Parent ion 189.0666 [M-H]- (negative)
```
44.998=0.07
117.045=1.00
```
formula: C10H10N2O2
precursor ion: C10H9N2O2-
fragments: 117.045 C7H5N2-, 44.998 CHO2-
rdbe: 7
groups: carboxylic acid; benzene ring; imidazole
smiles: CC(C(=O)O)n1cnc2ccccc21
instrument: Orbitrap ID-X
collision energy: 60% (normalized)
